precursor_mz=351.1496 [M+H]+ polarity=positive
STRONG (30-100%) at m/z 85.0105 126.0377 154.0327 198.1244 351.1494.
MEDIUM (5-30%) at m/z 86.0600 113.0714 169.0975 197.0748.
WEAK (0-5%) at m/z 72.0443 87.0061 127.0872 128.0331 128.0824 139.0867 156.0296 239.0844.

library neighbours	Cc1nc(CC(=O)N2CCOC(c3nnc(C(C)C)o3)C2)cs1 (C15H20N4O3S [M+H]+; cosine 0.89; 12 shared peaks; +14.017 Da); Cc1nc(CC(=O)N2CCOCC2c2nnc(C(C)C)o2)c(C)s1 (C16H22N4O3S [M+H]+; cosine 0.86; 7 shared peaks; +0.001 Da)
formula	C16H22N4O3S
smiles	n1c(C)sc(C)c1CC(=O)N1CCOC(c2nnc(C(C)C)o2)C1
instrument	Bruker timsTOF Pro 2
collision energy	stepped 20/40/60 eV
ccs	178.4
